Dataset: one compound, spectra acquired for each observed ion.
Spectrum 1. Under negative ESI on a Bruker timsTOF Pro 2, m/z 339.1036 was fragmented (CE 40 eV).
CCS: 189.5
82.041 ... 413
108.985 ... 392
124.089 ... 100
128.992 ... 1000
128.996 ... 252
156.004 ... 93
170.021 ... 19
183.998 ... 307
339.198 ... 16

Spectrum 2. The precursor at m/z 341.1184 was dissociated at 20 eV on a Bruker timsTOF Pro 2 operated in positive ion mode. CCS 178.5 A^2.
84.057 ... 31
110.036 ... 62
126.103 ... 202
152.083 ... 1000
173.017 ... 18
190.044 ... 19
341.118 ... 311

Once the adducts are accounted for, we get 340.1109 from 339.1036 as [M-H]-; 340.1111 from 341.1184 as [M+H]+.
{"formula": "C15H18ClFN4O2", "fragments": "from the [M+H]+ precursor, 126.103 C6H12N3+, 84.057 C3H6N3+", "smiles": "CCCn1nccc1NC(=O)NC(CO)c1ccc(Cl)c(F)c1"}
